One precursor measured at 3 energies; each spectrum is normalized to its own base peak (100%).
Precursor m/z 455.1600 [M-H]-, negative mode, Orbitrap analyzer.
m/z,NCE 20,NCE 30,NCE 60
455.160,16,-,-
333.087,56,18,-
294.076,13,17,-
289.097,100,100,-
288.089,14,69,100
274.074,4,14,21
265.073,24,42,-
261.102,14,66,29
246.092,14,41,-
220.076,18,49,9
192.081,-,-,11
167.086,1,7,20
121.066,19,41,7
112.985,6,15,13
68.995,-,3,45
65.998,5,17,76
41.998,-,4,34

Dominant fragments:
333.087 C19H13N2O4-, 289.097 C18H13N2O2-, 261.102 C17H13N2O-, 246.092 C17H12NO-, 167.086 C13H11-, 121.066 C8H9O-, 65.998 C3NO-, 41.998 CNO-
Molecular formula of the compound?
C27H24N2O5
Class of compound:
Benzenoids > Benzene and substituted derivatives > Biphenyls and derivatives
Any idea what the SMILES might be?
Cc1noc(-c2ccc(-c3ccc(CC(=O)O)cc3)cc2)c1NC(=O)OC(C)c1ccccc1
